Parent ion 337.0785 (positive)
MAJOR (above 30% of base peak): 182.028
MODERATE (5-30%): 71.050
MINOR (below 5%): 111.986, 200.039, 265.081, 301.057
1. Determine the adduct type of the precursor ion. [M+H]+
2. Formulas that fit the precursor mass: C21H14ClFO (-1.5 ppm), C14H13F5N2S (-2.2 ppm), C16H17ClN2O2S (+3.9 ppm), C15H17N2O3PS (+4.4 ppm); 110 CHNOPSFCl formulas within 10 ppm
3. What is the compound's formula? C16H17ClN2O2S
4. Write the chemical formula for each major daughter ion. 301.057 C16H14ClN2S+; 182.028 C8H8NO2S+; 71.050 C4H7O+
5. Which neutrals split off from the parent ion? H4O2 (two waters) to 301.057
6. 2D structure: Cc1cc(Cl)cc(C)c1NC(=O)c1csc(C2CCCO2)n1
7. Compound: N-(4-chloro-2,6-dimethylphenyl)-2-(oxolan-2-yl)-1,3-thiazole-4-carboxamide
8. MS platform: Bruker timsTOF Pro 2
9. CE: 40 eV
10. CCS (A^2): 177.8
